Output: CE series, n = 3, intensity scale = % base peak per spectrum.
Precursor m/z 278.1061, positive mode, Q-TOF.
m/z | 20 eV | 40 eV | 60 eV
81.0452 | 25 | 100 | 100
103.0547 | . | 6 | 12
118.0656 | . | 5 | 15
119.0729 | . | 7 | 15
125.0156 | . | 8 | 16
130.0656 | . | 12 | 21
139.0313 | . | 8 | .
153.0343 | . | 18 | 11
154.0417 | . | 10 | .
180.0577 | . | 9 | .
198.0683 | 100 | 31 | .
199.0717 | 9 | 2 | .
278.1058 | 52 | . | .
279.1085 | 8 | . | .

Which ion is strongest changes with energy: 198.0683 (C10H13ClNO+) at the low end, 81.0452 (C4H5N2+) at the high end.
By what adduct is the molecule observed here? [M+H]+
Key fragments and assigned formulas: 198.0683 C10H13ClNO+; 154.0417 C8H9ClN+; 130.0656 C9H8N+; 125.0156 C7H6Cl+; 119.0729 C8H9N+; 118.0656 C8H8N+; 103.0547 C8H7+; 81.0452 C4H5N2+
Predicted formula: C14H16ClN3O
SMILES: O1CCN(Cc2c[nH]cn2)CC1c1ccc(Cl)cc1
